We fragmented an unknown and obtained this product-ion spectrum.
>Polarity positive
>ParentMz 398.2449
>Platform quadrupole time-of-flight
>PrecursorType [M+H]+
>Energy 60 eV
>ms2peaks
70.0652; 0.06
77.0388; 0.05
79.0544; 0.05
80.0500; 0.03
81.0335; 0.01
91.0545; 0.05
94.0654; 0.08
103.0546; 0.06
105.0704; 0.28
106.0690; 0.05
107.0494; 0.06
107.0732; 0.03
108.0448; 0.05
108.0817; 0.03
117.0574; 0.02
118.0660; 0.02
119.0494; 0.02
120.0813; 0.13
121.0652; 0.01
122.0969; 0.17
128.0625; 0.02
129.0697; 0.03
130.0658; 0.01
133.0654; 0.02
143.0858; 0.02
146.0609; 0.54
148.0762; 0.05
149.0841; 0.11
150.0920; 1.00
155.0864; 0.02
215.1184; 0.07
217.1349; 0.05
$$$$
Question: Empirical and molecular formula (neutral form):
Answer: C23H31N3O3
Question: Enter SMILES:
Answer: COCc1ccc(C2CCCN2C(=O)NCc2cccc(CN3CCCC3)c2)o1
